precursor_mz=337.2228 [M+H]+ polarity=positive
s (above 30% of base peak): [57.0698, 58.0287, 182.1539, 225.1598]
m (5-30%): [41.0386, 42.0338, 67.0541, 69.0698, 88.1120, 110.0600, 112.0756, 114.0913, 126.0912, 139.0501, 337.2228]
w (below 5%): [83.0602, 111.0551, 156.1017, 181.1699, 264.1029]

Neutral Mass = 336.2161
Formula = C17H28N4O3
Smiles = CCCCN(C)C(=O)C1CCN(C(=O)c2cn(C)c(=O)n2C)CC1
Instrument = Orbitrap ID-X, MSn scans merged into one pseudo-MS2
Collision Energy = stepped or merged NCE 15/20/30/40/60
